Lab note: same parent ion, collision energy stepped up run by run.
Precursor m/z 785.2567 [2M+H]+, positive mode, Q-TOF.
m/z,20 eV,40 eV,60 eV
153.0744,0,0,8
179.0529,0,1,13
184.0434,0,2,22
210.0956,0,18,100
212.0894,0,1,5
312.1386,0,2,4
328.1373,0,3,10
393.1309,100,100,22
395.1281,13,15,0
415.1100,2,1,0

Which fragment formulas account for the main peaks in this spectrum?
210.0956 C11H16NOS+, 184.0434 C8H10NO2S+, 179.0529 C10H11OS+
Formula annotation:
C19H24N2O3S2
Structure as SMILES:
CC(c1ccc(S(N)(=O)=O)cc1)N(C)C(=O)c1cc2c(s1)CCCCC2
Name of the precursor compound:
N-methyl-N-[1-(4-sulfamoylphenyl)ethyl]-4H,5H,6H,7H,8H-cyclohepta[b]thiophene-2-carboxamide
